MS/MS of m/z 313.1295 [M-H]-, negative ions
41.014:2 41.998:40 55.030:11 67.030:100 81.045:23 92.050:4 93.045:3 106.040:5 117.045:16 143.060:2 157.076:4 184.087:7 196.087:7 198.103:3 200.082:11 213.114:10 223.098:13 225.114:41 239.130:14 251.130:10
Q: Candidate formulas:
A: C15H22O7 (+0.7 ppm), C13H22ClF3N2O (-1.6 ppm), C12H23FO8 (-2.9 ppm), C10H23ClN4O5 (+3.4 ppm), C16H18N4O3 (-3.5 ppm); 20 CHNOPSFCl formulas within 5 ppm
Q: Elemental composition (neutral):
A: C16H18N4O3
Q: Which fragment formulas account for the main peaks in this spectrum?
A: 239.130 C14H15N4-; 225.114 C13H13N4-; 223.098 C13H11N4-; 200.082 C11H10N3O-; 117.045 C7H5N2-
Q: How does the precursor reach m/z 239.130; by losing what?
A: C2H2O3
Q: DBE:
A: 10
Q: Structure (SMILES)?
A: Cc1cc(Nc2ccccc2C(=O)O)nc(N2CCOCC2)n1
Q: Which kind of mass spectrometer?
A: Orbitrap ID-X
Q: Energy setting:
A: NCE 60
